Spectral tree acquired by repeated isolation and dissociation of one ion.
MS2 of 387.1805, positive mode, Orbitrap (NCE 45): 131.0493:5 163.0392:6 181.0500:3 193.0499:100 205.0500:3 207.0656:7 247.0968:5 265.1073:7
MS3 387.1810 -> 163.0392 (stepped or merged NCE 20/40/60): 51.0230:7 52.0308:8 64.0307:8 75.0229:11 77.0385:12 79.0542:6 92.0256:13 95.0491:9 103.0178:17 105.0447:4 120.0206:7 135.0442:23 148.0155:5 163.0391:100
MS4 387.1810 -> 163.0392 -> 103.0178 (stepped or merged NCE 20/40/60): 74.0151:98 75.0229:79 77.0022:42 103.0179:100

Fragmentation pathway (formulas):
C22H27O6+ -(C13H20O3)-> C9H7O3+ -(C2H4O2)-> C7H3O+
Adduct: [M+H]+
Formula: C22H26O6
Class: Phenylpropanoids and polyketides > Flavonoids > Flavans
Smiles: COc1cc(OC)c2c(c1CC(O)C(C)(C)O)OC(c1ccccc1)CC2=O
